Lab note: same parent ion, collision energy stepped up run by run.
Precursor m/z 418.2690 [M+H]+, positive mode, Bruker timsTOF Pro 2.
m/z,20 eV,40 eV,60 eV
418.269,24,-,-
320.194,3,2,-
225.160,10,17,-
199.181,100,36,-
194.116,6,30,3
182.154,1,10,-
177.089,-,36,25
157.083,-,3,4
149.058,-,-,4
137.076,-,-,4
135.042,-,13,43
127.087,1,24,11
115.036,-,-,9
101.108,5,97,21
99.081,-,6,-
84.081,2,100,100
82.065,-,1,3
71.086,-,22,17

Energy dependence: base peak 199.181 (C11H23N2O+) at low CE -> 84.081 (C5H10N+) at high CE.
formula	C21H34F3N3O2
smiles	N1(C(=O)C(CC)CC)CCC(NC(=O)NC23CCC(C(F)(F)F)(CC2)CC3)CC1
